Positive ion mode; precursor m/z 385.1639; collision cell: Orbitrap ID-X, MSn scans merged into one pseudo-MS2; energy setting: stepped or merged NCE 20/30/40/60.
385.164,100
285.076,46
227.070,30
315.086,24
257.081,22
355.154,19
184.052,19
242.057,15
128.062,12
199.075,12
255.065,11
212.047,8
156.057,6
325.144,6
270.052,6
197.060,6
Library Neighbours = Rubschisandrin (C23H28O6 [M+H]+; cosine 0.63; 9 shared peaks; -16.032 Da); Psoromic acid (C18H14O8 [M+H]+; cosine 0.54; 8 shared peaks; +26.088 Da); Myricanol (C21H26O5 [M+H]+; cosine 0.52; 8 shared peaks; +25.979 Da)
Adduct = [M+H]+
Neutral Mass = 384.1573
Candidate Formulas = C18H28F4S2 (-0.6 ppm), C22H24O6 (-1.7 ppm), C15H26F6O2S (+2.2 ppm); 52 CHNOPSFCl formulas within 5 ppm
Formula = C22H24O6
Fragments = 355.154 C21H23O5+, 315.086 C17H15O6+, 285.076 C16H13O5+, 257.081 C15H13O4+, 227.070 C14H11O3+
Neutral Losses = CH2O (formaldehyde) to 355.154
Class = Phenylpropanoids and polyketides > Tannins > Hydrolyzable tannins
Smiles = COc1c2c(cc3c1-c1c(cc4c(c1OC)OCO4)CC(C)C(C)C3)OCO2
Name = Schizandrin C
Main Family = Schisandraceae
